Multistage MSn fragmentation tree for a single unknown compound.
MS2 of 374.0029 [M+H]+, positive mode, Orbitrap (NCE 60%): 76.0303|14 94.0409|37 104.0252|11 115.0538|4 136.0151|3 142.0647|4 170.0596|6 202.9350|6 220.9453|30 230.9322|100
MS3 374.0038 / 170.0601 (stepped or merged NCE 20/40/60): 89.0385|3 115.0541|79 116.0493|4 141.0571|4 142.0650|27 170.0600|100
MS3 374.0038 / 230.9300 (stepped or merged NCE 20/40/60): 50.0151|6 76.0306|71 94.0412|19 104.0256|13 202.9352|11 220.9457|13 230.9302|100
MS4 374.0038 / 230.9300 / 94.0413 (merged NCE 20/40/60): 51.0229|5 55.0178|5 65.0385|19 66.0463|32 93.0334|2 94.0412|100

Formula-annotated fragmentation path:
C17H13INO+, minus C6H5I gives C11H8NO+
C17H13INO+, minus C10H9N gives C7H4IO+
Q: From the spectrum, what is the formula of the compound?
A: C17H12INO
Q: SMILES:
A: O=C(c1ccc(I)cc1)c1c[nH]cc1-c1ccccc1
